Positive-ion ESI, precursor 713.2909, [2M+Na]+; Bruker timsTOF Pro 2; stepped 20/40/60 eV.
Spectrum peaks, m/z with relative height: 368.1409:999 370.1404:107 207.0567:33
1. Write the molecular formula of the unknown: C18H23N3O2S
2. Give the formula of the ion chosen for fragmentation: C36H46N6NaO4S2+
3. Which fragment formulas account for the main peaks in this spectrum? 207.0567 C8H12N2NaOS+
4. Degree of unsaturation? 9
5. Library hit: N-[(2-ethylphenyl)methyl]-3-(4-methyl-1,3-thiazol-2-yl)morpholine-4-carboxamide
6. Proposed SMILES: CCc1ccccc1CNC(=O)N1CCOCC1c1nc(C)cs1
